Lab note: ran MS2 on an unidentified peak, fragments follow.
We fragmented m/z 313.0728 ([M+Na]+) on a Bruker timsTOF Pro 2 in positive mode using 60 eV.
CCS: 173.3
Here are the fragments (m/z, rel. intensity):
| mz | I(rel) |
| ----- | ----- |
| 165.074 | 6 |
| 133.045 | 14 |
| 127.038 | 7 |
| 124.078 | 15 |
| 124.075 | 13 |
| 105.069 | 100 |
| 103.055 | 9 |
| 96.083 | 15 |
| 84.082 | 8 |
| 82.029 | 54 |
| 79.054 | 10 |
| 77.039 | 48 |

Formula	C13H14N4O2S
Smiles	Cc1cccc(CS(=O)(=O)Nc2[nH]nc(C)c2C#N)c1
Name	N-(4-cyano-3-methyl-1H-pyrazol-5-yl)-1-(3-methylphenyl)methanesulfonamide
